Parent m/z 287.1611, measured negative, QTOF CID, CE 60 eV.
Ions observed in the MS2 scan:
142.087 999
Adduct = [M-H]-
Neutral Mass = 288.1685
Formula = C13H24N2O5
Name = 1-[(1,3-dimethoxypropan-2-yl)carbamoyl]-4-methylpiperidine-3-carboxylic acid
Smiles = COCC(COC)NC(=O)N1CCC(C)C(C(=O)O)C1
